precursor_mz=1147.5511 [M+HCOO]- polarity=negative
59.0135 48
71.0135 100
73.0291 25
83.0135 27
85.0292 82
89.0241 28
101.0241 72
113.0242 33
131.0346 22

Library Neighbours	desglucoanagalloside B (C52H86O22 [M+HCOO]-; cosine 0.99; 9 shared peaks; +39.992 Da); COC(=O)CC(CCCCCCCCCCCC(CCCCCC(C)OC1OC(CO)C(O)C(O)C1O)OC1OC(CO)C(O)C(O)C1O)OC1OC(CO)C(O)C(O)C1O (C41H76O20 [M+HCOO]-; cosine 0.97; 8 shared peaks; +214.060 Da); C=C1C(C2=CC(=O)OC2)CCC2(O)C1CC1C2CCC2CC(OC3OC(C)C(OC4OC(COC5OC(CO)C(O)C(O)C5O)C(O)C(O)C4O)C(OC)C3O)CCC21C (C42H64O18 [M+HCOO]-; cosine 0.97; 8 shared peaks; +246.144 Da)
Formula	C54H86O23
Diagnostic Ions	113.0242 = hexuronic-acid or hexose ring fragment, 59.0135 = acetate or sugar cross-ring ion
Rdbe	12
Class	Triterpenoids
Smiles	C=C(C)C(C)C1OC23CC4(CO2)C(CCC2C5(C)CCC(OC6OCC(O)C(OC7OC(CO)C(O)C(OC8OCC(O)C(O)C8O)C7O)C6OC6OC(CO)C(O)C6O)C(C)(C)C5CCC24C)C3C(C)(O)C1OC(C)=O
Instrument	Orbitrap ID-X
Collision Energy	NCE 15/20/60 merged
